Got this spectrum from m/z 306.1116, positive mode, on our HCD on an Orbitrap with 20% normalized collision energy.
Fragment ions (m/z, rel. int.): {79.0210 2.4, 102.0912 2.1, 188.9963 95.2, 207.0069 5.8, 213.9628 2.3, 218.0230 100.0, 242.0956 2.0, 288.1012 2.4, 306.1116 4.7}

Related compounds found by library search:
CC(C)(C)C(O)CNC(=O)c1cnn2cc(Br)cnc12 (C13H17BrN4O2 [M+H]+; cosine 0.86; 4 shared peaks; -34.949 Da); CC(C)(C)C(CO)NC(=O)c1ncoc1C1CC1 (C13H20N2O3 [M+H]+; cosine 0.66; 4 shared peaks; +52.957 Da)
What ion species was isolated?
[M+H]+
Possible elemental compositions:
C11H19N3O5S (-0.7 ppm), C12H20FN3OS2 (+3.7 ppm), C9H16ClF4N5 (+4.2 ppm); 23 CHNOPSFCl formulas within 5 ppm
Composition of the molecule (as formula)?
C11H19N3O5S
Neutral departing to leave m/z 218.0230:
C5H12O
Ring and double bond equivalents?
4
Canonical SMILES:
CC(C)C(C)(O)CNS(=O)(=O)c1cnn(CC(=O)O)c1
